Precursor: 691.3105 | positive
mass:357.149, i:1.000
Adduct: [2M+Na]+
Neutral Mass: 334.1605
Formula: C17H20F2N4O
Instrument: Bruker timsTOF Pro 2
Collision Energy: 20/40/60 eV combined
Ccs: 259.6
